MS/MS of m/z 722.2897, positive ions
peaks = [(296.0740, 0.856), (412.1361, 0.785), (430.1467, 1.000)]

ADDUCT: [M+H]+
NEUTRAL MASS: 721.2822
FORMULA: C41H43N3O7S
FRAGMENTS: 430.1467 C26H24NO3S+; 412.1361 C26H22NO2S+; 296.0740 C17H14NO2S+
CLASS: Azoles / Oxazoles
GROUPS: amide, alcohol, thioether, benzene ring
SMILES: O=C(CCCCCCC(=O)Nc1ccc(C2OC(CSc3nc(-c4ccccc4)c(-c4ccccc4)o3)CC(c3ccc(CO)cc3)O2)cc1)NO
NAME: Tubacin
INSTRUMENT: Orbitrap ID-X
COLLISION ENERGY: NCE 15%
